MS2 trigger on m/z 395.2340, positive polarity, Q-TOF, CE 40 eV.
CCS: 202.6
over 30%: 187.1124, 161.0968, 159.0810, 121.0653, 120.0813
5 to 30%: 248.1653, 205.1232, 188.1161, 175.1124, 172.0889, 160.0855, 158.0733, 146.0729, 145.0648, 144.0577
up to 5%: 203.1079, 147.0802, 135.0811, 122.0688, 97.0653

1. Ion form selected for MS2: [M+H]+
2. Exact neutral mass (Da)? 394.2256
3. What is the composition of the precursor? C24H31N2O3+
4. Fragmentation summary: 187.1124 C13H15O+; 161.0968 C11H13O+; 159.0810 C11H11O+; 121.0653 C8H9O+; 120.0813 C8H10N+
5. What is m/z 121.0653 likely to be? C8H9O+
6. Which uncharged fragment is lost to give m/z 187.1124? C11H16N2O2
7. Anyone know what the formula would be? C24H30N2O3
8. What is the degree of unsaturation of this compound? 11
9. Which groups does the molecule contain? amide; methoxy; secondary amine; benzene ring
10. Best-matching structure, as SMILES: COc1ccc(C2(CNC(C)C(=O)N3CCc4ccccc43)CCOCC2)cc1
11. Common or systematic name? 1-(2,3-dihydro-1H-indol-1-yl)-2-({[4-(4-methoxyphenyl)oxan-4-yl]methyl}amino)propan-1-one
